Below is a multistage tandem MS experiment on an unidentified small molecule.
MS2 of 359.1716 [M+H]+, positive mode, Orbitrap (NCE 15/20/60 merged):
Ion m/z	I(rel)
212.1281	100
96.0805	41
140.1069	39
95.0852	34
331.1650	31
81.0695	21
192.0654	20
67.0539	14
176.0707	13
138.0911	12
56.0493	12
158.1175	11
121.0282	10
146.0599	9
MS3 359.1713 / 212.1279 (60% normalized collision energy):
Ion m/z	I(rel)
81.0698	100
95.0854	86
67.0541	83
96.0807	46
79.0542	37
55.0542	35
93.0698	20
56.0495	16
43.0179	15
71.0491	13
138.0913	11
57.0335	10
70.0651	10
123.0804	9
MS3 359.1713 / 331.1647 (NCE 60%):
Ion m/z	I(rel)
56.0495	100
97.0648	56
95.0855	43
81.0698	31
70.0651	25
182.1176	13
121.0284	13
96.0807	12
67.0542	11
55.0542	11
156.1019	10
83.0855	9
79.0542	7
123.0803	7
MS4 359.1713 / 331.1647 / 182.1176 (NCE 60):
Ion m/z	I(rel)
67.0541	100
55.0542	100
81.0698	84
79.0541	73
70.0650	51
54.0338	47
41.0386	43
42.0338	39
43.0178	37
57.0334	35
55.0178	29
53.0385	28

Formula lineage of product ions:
C18H23N4O4+, minus C7H5N3O gives C11H18NO3+
C18H23N4O4+, minus N2 gives C18H23N2O4+, minus C8H7NO2 gives C10H16NO2+
- Which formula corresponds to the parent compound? C18H22N4O4
- Structural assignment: O=C(O)CCC1CCCN(C(=O)CCn2nnc3ccccc3c2=O)C1
